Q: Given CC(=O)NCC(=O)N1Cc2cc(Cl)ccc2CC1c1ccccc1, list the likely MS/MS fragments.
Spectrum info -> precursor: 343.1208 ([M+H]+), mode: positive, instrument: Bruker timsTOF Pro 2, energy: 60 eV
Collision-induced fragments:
115.055:15[C9H7+] 125.016:6[C7H6Cl+] 149.016:34[C9H6Cl+] 165.071:7 191.086:83[C15H11+] 192.094:100[C15H12+] 212.040:8[C14H9Cl+]
CCS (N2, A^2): 178.5
